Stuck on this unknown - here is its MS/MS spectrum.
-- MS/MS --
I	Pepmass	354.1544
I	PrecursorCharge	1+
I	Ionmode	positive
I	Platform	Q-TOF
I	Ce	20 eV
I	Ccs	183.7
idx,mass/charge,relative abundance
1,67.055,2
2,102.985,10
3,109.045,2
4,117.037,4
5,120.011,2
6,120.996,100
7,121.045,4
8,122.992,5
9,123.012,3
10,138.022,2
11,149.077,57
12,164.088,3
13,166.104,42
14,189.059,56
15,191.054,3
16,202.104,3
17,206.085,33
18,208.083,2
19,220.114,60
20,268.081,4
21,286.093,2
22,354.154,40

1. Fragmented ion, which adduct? [M+H]+
2. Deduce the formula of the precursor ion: C18H25FNO3S+
3. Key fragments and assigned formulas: 268.081 C13H15FNO2S+, 220.114 C13H15FNO+, 206.085 C8H16NO3S+, 189.059 C8H13O3S+, 166.104 C10H13FN+, 149.077 C10H10F+, 120.996 C3H5O3S+, 102.985 C3H3O2S+
4. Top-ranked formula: C18H24FNO3S
5. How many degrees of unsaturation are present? 7
6. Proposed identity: 3-(cyclopentanesulfonyl)-N-{[1-(4-fluorophenyl)cyclopropyl]methyl}propanamide
7. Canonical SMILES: O=C(CCS(=O)(=O)C1CCCC1)NCC1(c2ccc(F)cc2)CC1
